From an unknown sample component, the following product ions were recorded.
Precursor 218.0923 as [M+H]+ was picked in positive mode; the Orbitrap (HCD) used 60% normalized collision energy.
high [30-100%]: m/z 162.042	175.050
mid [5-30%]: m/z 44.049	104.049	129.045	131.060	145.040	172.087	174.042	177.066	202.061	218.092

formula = C11H11N3O2
smiles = CN(C)c1ncnc2cc(C(=O)O)ccc12
name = 4-(dimethylamino)quinazoline-7-carboxylic acid
